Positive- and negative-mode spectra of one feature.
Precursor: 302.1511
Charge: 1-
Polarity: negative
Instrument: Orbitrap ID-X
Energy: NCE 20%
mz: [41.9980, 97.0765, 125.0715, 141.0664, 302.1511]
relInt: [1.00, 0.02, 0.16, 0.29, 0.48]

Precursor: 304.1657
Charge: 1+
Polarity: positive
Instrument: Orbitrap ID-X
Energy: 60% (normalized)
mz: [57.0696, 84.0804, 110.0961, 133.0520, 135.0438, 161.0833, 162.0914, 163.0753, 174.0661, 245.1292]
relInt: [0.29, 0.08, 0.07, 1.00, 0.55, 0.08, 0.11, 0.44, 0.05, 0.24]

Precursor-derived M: 303.1584 from 302.1511 as [M-H]-; 303.1584 from 304.1657 as [M+H]+.
{"formula": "C16H21N3O3", "fragments": "from the [M-H]- precursor, 41.9980 CNO-", "smiles": "CCCCC(=O)Nc1nonc1-c1ccc(OCC)c(C)c1"}
